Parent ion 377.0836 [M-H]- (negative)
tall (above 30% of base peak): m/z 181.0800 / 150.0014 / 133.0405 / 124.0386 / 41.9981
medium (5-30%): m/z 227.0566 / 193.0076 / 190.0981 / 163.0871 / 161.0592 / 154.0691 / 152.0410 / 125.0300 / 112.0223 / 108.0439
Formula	C17H19ClN4O2S
Precursor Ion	C17H18ClN4O2S-
Fragments	181.0800 C9H13N2S-, 152.0410 C7H8N2S-, 150.0014 C7H4NOS-, 133.0405 C7H5N2O-, 41.9981 CNO-
Rdbe	10
Groups	amide; tertiary amine; urea; benzene ring; thiophene; aryl chloride
Smiles	CCN1CCc2c(sc(NC(=O)Nc3ccc(Cl)cc3)c2C(N)=O)C1
Name	PROTO-1
Instrument	Orbitrap ID-X
Collision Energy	60% (normalized)
